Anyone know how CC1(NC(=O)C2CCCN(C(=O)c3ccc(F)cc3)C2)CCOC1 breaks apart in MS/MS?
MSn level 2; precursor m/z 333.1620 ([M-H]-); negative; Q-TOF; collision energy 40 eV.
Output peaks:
m/e = 95.031,138.035,138.037,164.049,164.052,182.118,182.124,194.118,202.059,204.082,206.098,206.103,333.160
RelativeIntensity = 1000,28,158,39,109,412,322,81,60,40,461,260,267
ion = C6H4F-,-,C7H5FNO-,-,C9H7FNO-,-,-,-,-,-,-,-,-
